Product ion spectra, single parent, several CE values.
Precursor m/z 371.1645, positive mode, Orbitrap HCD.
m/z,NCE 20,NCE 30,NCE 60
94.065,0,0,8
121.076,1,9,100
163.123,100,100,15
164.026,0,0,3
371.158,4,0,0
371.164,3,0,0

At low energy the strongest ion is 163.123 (C10H15N2+), but at high energy 121.076 (C7H9N2+) outgrows it.
ADDUCT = [M+H]+
FRAGMENTS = 163.123 C10H15N2+, 121.076 C7H9N2+
FORMULA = C20H23ClN4O
SMILES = c1(Cl)cccc2[nH]cc(CC(=O)NC3CCCc4cn(C(C)C)nc43)c12
